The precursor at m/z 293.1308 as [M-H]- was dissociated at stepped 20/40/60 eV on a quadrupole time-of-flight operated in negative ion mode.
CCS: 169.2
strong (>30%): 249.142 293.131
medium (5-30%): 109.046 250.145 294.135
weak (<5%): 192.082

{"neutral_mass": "294.1380", "formula": "C15H19FN2O3", "precursor_ion": "C15H18FN2O3-", "fragments": "249.142 C14H18FN2O-, 109.046 C7H6F-", "rdbe": "7", "groups": "carboxylic acid; amide; tertiary amine; benzene ring; aryl fluoride", "smiles": "Cc1cc(C(=O)N2CCCN(CC(=O)O)CC2)ccc1F"}
